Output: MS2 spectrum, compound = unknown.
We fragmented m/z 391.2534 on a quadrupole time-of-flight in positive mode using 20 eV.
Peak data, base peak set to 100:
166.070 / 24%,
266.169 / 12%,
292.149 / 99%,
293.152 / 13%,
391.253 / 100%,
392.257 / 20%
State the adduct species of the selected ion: [M+H]+. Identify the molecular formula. C21H34N4OS. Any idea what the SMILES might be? C1CCC(NC(=O)NC2CCN(Cc3cnc(C4CCCC4)s3)CC2)CC1.
